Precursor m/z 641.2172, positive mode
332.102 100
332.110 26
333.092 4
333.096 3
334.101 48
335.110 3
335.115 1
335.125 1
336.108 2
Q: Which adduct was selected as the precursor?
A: [2M+Na]+
Q: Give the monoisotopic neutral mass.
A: 309.1132
Q: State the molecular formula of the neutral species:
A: C16H20ClNO3
Q: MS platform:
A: Bruker timsTOF Pro 2
Q: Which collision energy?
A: stepped 20/40/60 eV
Q: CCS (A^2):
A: 256.7
